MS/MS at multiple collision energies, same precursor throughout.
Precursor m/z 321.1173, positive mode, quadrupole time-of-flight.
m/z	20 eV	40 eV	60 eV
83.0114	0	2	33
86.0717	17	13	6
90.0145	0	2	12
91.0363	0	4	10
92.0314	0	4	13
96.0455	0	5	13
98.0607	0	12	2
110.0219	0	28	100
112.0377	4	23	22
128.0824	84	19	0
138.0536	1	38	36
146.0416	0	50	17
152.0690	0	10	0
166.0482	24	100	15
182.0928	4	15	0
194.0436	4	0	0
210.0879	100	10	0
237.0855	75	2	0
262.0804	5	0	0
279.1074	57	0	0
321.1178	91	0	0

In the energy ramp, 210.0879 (C9H12N3O3+) starts as the base peak and 110.0219 (C3H3F3N+) ends as it.
Selected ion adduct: [M+H]+. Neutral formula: C12H15F3N4O3. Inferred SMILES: Cc1nc(CN(C)C(=O)C2CC(=O)N(CC(F)(F)F)C2)no1. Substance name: N-methyl-N-[(5-methyl-1,2,4-oxadiazol-3-yl)methyl]-5-oxo-1-(2,2,2-trifluoroethyl)pyrrolidine-3-carboxamide.
